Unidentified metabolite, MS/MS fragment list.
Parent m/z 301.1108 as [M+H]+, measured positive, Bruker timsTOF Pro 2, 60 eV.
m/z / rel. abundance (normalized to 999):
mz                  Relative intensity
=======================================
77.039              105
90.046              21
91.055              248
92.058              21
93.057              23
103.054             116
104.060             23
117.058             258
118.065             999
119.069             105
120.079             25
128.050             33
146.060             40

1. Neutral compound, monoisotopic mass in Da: 300.1029
2. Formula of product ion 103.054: C8H7+
3. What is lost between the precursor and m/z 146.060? C8H10ClN
4. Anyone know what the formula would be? C17H17ClN2O
5. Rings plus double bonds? 10
6. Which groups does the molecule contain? amide, benzene ring, pyridine, aryl chloride
7. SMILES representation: O=C(NCCc1cccc(Cl)c1)C1CC1c1cccnc1
